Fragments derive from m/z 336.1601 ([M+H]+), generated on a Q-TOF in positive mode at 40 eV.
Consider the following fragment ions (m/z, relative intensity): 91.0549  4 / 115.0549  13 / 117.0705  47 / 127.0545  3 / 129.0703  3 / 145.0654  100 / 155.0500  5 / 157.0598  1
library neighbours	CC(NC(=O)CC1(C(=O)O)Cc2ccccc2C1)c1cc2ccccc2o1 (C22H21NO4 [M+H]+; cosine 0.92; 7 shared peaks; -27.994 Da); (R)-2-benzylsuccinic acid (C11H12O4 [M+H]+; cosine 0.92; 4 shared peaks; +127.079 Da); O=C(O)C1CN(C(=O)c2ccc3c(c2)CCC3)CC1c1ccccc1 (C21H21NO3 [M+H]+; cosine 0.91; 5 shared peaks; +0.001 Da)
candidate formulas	C21H21NO3 (+2.0 ppm), C13H25F4NO2S (-4.1 ppm), C12H26N5O2PS (-5.0 ppm); 42 CHNOPSFCl formulas within 10 ppm
formula	C21H21NO3
smiles	O=C(O)C1CN(C(=O)c2cccc3c2CCC3)CC1c1ccccc1
